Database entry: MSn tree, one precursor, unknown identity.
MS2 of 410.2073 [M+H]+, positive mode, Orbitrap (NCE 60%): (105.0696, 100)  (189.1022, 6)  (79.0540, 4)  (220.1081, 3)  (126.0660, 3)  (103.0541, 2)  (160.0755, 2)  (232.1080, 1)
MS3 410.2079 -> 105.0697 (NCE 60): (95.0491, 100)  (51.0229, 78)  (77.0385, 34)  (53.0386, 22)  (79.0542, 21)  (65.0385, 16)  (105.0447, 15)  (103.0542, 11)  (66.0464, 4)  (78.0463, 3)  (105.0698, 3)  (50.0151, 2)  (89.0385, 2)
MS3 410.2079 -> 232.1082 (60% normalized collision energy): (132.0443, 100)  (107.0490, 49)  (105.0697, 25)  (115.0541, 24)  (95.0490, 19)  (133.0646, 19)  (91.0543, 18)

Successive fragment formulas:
C23H28N3O4+ -(C15H19N3O4)-> C8H9+
C23H28N3O4+ -(C11H14O2)-> C12H14N3O2+
Based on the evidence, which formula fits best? C23H27N3O4. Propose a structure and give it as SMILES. Cc1ccc(Cn2nc(CCCc3ccc(OC(C)(C)C(=O)O)cc3)[nH]c2=O)cc1.
